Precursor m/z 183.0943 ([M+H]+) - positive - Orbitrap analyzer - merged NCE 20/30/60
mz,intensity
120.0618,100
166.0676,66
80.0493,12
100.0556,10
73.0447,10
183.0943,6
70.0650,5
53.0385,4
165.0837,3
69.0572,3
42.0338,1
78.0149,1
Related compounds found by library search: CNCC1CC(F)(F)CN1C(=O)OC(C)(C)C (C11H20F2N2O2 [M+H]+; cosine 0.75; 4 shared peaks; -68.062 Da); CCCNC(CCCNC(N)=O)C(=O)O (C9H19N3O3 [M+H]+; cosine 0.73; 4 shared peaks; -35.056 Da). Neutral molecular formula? C6H12F2N2O2. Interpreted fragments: 166.0676 C6H10F2NO2+; 165.0837 C6H11F2N2O+; 120.0618 C5H8F2N+; 100.0556 C5H7FN+; 70.0650 C4H8N+. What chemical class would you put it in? Carboxylic acids and derivatives / Amino acids, peptides, and analogues. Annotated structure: NCCCC(N)(C(=O)O)C(F)F. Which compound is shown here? Eflornithine.
